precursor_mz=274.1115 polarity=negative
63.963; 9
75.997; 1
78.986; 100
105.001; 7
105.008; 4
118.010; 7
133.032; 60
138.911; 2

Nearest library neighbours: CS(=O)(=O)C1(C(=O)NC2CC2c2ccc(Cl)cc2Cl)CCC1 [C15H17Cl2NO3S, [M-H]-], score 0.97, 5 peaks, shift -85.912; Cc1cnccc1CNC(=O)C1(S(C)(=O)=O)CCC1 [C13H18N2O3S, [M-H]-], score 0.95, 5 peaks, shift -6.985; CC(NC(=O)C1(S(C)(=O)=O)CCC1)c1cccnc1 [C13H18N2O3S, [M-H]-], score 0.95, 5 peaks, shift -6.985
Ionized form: [M-H]-
Formula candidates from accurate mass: C12H21NO4S (-1.3 ppm), C8H20F2N3O3P (-8.2 ppm), C8H17N7O2S (+8.5 ppm), C9H20ClF2N3O2 (-8.8 ppm), C7H19ClFN5O3 (+9.9 ppm); 19 CHNOPSFCl formulas within 10 ppm
Based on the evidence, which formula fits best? C12H21NO4S
What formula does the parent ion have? C12H20NO4S-
Peak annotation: 133.032 C5H9O2S-, 118.010 C4H6O2S-, 105.001 C3H5O2S-, 78.986 CH3O2S-, 63.963 O2S-
Any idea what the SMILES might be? COC1CCCC1NC(=O)C1(S(C)(=O)=O)CCC1
Which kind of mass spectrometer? Bruker timsTOF Pro 2
CE: 40 eV
CCS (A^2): 162.1
